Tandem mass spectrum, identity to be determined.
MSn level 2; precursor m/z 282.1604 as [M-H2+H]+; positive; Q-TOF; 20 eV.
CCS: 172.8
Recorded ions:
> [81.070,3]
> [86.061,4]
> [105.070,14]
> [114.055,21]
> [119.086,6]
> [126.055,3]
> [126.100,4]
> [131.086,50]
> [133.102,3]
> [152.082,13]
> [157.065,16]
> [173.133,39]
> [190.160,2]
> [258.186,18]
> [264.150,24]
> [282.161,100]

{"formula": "C17H21N3O", "smiles": "CCc1n[nH]c(NC(=O)C2CCc3ccccc3C2)c1C"}
